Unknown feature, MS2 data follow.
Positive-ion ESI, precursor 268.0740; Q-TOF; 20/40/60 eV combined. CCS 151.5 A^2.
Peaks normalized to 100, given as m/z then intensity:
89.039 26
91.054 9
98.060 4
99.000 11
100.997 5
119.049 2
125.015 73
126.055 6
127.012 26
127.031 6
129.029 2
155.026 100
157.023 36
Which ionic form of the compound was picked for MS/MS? [M+H]+. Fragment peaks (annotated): 155.026 C8H8ClO+; 127.031 C7H8Cl+; 126.055 C6H8NO2+; 125.015 C7H6Cl+; 99.000 C5H4Cl+; 98.060 C5H8NO+; 91.054 C7H7+; 89.039 C7H5+. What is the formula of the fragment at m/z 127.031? C7H8Cl+. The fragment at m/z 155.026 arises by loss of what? C5H7NO2. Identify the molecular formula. C13H14ClNO3. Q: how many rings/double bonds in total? 7. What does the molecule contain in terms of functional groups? imide, methoxy, benzene ring, aryl chloride. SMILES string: c1cc(Cl)c(CN2C(=O)CC(C)C2=O)c(OC)c1.
